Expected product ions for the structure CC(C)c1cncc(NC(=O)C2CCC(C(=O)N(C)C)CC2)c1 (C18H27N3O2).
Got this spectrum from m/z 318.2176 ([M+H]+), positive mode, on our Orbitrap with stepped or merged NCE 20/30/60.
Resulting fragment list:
>30%: m/z 72.0445 [C3H6NO+] / 147.0557 [C8H7N2O+] / 154.1226 [C9H16NO+] / 182.1175 [C10H16NO2+] / 203.1177 [C12H15N2O+] / 318.2174 [C18H28N3O2+]
5-30%: m/z 69.0700 [C5H9+] / 70.0288 [C3H4NO+] / 81.0700 [C6H9+] / 91.0544 [C7H7+] / 119.0607 [C7H7N2+] / 120.0812 [C8H10N+] / 134.0600 [C8H8NO+] / 135.0559 [C7H7N2O+] / 137.1078 [C8H13N2+] / 138.0919 [C8H12NO+] / 163.0873 [C9H11N2O+] / 176.1071 [C11H14NO+] / 245.1646 [C15H21N2O+] / 273.1598 [C16H21N2O2+]
